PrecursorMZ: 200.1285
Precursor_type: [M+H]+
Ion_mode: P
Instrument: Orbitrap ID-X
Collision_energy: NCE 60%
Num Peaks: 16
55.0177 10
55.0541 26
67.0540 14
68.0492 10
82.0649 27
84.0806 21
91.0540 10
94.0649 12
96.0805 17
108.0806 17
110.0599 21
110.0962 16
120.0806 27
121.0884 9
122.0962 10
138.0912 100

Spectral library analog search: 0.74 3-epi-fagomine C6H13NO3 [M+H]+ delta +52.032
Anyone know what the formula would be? C10H17NO3
Fragment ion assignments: 138.0912 C8H12NO+; 120.0806 C8H10N+; 82.0649 C5H8N+
What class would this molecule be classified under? Quinuclidones
Best-matching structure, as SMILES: COCC1(CO)C(=O)C2CCN1CC2
